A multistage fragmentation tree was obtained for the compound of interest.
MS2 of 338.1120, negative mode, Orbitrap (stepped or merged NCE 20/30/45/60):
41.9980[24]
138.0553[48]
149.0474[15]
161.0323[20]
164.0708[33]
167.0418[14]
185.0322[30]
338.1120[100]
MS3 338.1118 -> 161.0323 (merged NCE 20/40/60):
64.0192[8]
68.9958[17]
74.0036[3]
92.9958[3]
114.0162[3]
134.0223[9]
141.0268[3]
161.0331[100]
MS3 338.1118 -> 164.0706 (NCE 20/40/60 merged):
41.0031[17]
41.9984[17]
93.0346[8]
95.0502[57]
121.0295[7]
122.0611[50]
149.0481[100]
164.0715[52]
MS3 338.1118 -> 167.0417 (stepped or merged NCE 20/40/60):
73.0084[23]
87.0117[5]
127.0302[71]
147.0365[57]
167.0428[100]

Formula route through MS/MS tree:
C16H15F3N3O2- -(C10H11NO2)-> C6H4F3N2-
C16H15F3N3O2- -(C7H5F3N2)-> C9H10NO2-
C16H15F3N3O2- -(C8H10FNO2)-> C8H5F2N2-
{"adduct": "[M-H]-", "formula": "C16H16F3N3O2", "smiles": "Cc1cc(C(=O)NC2CN(c3cc(C(F)(F)F)ccn3)C2)c(C)o1"}
